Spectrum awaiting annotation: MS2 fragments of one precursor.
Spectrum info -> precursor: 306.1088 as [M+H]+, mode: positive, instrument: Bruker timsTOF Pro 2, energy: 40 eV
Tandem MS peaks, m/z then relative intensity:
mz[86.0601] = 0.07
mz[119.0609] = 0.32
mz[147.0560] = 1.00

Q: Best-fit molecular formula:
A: C14H15N3O5
Q: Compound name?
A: 4-[2-(2-oxo-2,3-dihydro-1H-1,3-benzodiazol-1-yl)acetyl]morpholine-3-carboxylic acid
Q: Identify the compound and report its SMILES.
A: O=C(O)C1COCCN1C(=O)Cn1c(=O)[nH]c2ccccc21
